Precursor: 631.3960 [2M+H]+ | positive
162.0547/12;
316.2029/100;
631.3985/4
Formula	C18H25N3O2
Fragments	316.2029 C18H26N3O2+; 162.0547 C9H8NO2+
Rdbe	8
Smiles	CC(=O)Nc1cccc(C(=O)N2CCC3(CCNCC3)CC2)c1
Instrument	Bruker timsTOF Pro 2
Collision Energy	20/40/60 eV combined
Ccs	272.1
